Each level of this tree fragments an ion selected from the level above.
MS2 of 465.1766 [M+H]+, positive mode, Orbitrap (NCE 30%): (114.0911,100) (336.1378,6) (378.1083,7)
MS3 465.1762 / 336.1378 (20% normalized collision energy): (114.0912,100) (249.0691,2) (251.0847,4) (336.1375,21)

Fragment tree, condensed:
C22H27F2N4O3S+, minus C6H5F2N gives C16H22N3O3S+
Q: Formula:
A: C22H26F2N4O3S
Q: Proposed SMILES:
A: O=C(CSc1nc(=O)n(CCN2CCOCC2)c2c1CCCC2)Nc1ccc(F)c(F)c1
